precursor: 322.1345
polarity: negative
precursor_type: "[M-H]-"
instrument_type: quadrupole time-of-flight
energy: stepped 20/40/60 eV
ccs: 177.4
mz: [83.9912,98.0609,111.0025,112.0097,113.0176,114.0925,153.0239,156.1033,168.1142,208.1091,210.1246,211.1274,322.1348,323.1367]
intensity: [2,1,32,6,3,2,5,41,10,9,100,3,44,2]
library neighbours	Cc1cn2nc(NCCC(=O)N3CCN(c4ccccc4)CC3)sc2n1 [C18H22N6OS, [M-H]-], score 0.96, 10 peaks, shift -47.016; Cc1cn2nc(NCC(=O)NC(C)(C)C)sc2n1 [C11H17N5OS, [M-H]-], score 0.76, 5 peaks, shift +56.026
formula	C14H21N5O2S
fragments	156.1033 C8H14NO2-, 153.0239 C5H5N4S-
smiles	C1(C)CN(C(=O)CCNc2nn3cc(C)nc3s2)CC(C)O1
